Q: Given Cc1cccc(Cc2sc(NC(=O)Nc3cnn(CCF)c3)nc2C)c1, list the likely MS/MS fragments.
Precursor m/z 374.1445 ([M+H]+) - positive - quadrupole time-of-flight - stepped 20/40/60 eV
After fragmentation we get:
219.0961 100
374.1448 80
245.0752 58
105.0709 30
130.0779 10
128.0630 4
103.0552 2
79.0553 2
CCS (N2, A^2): 193.3
